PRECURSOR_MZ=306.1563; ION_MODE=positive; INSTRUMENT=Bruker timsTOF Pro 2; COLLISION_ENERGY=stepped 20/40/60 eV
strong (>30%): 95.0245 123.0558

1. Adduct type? [M+H]+
2. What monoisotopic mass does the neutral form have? 305.1488
3. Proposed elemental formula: C14H19N5O3
4. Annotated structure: CCn1cc(C(=O)N2CCOC(C)C2c2nc(C)no2)cn1
5. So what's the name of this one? (2R,3S)-4-(1-ethyl-1H-pyrazole-4-carbonyl)-2-methyl-3-(3-methyl-1,2,4-oxadiazol-5-yl)morpholine
